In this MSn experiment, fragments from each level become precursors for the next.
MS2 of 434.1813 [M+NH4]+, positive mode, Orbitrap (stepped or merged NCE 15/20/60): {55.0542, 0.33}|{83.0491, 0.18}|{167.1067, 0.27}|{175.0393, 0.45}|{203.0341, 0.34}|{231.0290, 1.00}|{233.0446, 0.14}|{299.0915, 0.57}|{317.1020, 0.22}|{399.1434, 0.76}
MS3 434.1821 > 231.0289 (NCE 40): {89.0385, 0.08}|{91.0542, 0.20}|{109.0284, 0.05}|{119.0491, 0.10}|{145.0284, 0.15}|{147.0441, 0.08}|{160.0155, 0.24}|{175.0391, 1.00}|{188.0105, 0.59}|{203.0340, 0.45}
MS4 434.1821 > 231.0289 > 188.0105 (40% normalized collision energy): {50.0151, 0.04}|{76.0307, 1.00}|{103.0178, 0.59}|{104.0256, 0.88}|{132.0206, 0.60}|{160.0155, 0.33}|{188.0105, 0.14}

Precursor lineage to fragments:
C22H28NO8+ -(C10H21NO3)-> C12H7O5+ -(C2H3O)-> C10H4O4+
{"formula": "C22H24O8", "class": "Phenylpropanoids and polyketides > Coumarins and derivatives > Furanocoumarins", "smiles": "CC=C(C)C(=O)OC(COc1c2occc2c(OC)c2ccc(=O)oc12)C(C)(C)O"}
